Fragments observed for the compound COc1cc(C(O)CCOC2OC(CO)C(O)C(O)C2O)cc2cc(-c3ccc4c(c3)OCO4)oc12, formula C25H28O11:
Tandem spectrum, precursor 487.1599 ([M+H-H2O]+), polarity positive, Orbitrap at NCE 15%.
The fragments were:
strong (>30%): 309.1123 [C19H17O4+]
medium (5-30%): 281.1175 [C18H17O3+]
weak (<5%): 281.0809 [C17H13O4+] 307.0967 [C19H15O4+]
